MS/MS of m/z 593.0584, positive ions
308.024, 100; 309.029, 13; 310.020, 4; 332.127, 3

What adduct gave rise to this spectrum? [2M+Na]+. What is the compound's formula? C11H12ClN3O2S. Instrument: Bruker timsTOF Pro 2. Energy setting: 20 eV. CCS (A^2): 272.2.
